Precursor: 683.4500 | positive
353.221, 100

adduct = [2M+Na]+
formula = C20H30N2O2
precursor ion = C40H60N4NaO4+
instrument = Bruker timsTOF Pro 2
collision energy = 60 eV
ccs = 253.1
